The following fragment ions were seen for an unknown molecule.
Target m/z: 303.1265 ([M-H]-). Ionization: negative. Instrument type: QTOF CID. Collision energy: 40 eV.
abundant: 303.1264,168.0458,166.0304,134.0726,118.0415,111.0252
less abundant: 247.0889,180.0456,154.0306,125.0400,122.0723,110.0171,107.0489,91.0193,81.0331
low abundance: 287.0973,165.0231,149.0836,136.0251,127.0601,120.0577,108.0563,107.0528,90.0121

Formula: C15H17FN4O2
Name: 1-(4-fluoro-3-methoxybenzoyl)-2-(1H-1,2,4-triazol-3-yl)piperidine
Smiles: COc1cc(C(=O)N2CCCCC2c2nc[nH]n2)ccc1F
